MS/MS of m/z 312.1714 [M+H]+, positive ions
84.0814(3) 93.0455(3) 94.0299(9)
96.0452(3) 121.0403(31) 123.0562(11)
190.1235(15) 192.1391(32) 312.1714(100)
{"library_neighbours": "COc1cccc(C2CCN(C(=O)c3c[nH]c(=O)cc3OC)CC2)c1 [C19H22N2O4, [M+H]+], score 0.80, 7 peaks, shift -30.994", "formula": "C18H21N3O2", "smiles": "COc1cccc(C2CCN(C(=O)c3cncnc3C)CC2)c1", "name": "5-[4-(3-methoxyphenyl)piperidine-1-carbonyl]-4-methylpyrimidine", "instrument": "Bruker timsTOF Pro 2", "collision_energy": "stepped 20/40/60 eV", "ccs": "180.7"}
